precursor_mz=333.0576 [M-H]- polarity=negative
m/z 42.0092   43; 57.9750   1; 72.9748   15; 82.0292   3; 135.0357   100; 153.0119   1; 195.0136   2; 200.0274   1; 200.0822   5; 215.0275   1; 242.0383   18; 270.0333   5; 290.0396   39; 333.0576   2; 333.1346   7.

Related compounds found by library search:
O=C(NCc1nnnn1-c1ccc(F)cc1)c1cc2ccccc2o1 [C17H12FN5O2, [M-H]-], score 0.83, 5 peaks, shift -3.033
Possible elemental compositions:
C13H11FN6O2S (+0.2 ppm), C12H18N2O5S2 (-2.5 ppm), C11H16FN4O3PS (-4.8 ppm); 52 CHNOPSFCl formulas within 5 ppm
Formula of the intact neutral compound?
C13H11FN6O2S
Interpreted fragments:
82.0292 C4H4NO-; 72.9748 C2HOS-
Can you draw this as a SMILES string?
Cc1cc(NC(=O)CSc2nnnn2-c2ccccc2F)no1
Instrument:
Orbitrap ID-X
Which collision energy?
15% (normalized)
